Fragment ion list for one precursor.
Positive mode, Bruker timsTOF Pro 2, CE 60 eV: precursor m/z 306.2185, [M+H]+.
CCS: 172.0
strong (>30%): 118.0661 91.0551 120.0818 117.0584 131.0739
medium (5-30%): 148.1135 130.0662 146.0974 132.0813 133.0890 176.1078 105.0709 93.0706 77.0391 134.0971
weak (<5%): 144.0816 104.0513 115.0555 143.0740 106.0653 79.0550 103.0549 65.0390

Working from [M+H]+: M = 306.2185 - 1.0073 = 305.2112 Da.
The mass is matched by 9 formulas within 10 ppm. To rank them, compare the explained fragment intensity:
C17H27N3O2 +2.9 ppm, 100%
C10H24FN9O +8.0 ppm, 24%
C12H25F2N7 -8.9 ppm, 24%
C10H27N9S +0.7 ppm, 2%
C14H28FN3O3 -0.8 ppm, 1%
Fragment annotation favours C17H27N3O2, with a +2.9 ppm error and RDBE of 6.
Fragment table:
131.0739 C9H9N+, loss of C8H19N2O2
120.0818 C8H10N+, loss of C9H18N2O2
118.0661 C8H8N+, loss of C9H20N2O2
117.0584 C8H7N+, loss of C9H21N2O2
91.0551 C7H7+, loss of C10H21N3O2; benzyl/tropylium
The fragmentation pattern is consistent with CN1CCOC(CNCc2ccccc2N2CCOCC2)C1, formula C17H27N3O2.
